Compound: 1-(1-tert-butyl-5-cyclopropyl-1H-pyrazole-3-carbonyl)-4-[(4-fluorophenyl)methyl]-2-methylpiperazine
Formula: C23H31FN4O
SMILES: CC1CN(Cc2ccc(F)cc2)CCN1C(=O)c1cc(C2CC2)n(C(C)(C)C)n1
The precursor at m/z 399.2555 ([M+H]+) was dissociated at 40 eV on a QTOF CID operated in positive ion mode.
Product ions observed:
# Mass	int
343.194	112
300.152	47
286.136	130
243.094	321
233.141	250
218.130	39
209.146	267
192.114	23
178.098	82
135.056	286
109.045	999
101.108	23
99.092	34
98.084	41
83.030	25
Collision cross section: 207.1
